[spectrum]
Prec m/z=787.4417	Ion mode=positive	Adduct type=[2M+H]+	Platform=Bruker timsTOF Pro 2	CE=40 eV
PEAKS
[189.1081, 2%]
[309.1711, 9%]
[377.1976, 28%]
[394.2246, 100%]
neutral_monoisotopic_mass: 393.2165. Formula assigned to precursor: C44H55N10O4+. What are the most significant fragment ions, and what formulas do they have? 394.2246 C22H28N5O2+, 377.1976 C22H25N4O2+, 309.1711 C18H21N4O+. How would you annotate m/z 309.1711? C18H21N4O+. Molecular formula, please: C22H27N5O2. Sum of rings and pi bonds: 12. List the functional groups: amide, primary amine, benzene ring, pyridine, piperazine. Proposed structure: Cc1ccccc1C(N)C(=O)Nc1ccc(N2CCN(C(=O)C3CC3)CC2)nc1.
